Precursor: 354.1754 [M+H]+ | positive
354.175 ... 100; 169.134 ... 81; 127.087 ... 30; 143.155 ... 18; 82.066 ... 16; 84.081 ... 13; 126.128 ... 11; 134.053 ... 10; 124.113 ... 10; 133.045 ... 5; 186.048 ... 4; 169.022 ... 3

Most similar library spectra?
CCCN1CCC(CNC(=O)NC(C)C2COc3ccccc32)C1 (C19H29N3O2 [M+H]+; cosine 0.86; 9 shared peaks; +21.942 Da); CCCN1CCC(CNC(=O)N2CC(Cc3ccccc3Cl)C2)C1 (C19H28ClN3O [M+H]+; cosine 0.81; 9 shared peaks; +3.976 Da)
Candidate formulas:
C11H24F5N5S (+2.5 ppm), C18H25ClFN3O (+3.1 ppm), C21H24ClN3 (+6.4 ppm), C13H28ClN5O2S (+8.2 ppm); 45 CHNOPSFCl formulas within 10 ppm
Which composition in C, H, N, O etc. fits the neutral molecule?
C18H25ClFN3O
For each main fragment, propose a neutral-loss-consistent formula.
169.134 C9H17N2O+; 143.155 C8H19N2+; 127.087 C6H11N2O+
What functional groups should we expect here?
tertiary amine, urea, benzene ring, pyrrolidine, aryl fluoride, aryl chloride
Structure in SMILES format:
CC(C)N1CCC(CNC(=O)NC2CC2c2c(F)cccc2Cl)C1
Which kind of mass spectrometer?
Bruker timsTOF Pro 2
CE:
20/40/60 eV combined
CCS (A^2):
185.3
